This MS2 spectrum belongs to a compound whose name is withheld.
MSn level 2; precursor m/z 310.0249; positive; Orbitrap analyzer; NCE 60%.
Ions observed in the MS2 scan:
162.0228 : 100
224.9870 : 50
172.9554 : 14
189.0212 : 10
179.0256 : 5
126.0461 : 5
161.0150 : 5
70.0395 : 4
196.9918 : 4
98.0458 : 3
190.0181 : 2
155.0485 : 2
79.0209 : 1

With [M+H]+ as the ion type, we get M = 310.0249 - 1.0073 = 309.0176.
The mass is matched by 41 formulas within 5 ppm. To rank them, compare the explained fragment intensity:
C11H9ClN5O2P -2.0 ppm, 99%
C12H9Cl2N5O -2.6 ppm, 99%
C7H6ClF2N7O3 -4.0 ppm, 99%
Rather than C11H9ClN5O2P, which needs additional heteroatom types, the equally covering C12H9Cl2N5O is selected (-2.6 ppm, RDBE 10).
Fragment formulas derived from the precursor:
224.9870 C11H7Cl2O+, loss of CH3N5
196.9918 C10H7Cl2+, loss of C2H3N5O
179.0256 C10H8ClO+, loss of C2H2ClN5
162.0228 C10H7Cl+, loss of C2H3ClN5O
161.0150 C10H6Cl+, loss of C2H4ClN5O
Observed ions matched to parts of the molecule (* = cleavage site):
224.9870 *Cc1ccc(-c2cc(Cl)ccc2Cl)o1
Note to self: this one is Clc1ccc(Cl)c(-c2ccc(CNc3nn[nH]n3)o2)c1, C12H9Cl2N5O.
